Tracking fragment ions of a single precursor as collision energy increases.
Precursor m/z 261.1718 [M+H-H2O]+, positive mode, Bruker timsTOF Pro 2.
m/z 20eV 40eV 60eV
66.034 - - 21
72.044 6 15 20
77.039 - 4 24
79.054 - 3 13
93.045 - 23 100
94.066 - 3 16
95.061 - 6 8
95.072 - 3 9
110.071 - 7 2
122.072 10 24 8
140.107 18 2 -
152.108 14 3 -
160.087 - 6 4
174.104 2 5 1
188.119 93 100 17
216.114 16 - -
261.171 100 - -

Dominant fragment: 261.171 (C14H21N4O+) at low energy, 93.045 (C5H5N2+) at high energy.
Question: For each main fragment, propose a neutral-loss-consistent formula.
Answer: 216.114 C12H14N3O+, 188.119 C11H14N3+, 152.108 C9H14NO+, 140.107 C8H14NO+, 122.072 C6H8N3+, 94.066 C6H8N+, 93.045 C5H5N2+, 79.054 C6H7+
Question: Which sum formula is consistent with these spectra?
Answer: C14H22N4O2
Question: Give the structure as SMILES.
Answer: Cc1nccnc1N1CCCC(O)(CC(=O)N(C)C)C1
Question: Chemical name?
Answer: 2-[3-hydroxy-1-(3-methylpyrazin-2-yl)piperidin-3-yl]-N,N-dimethylacetamide
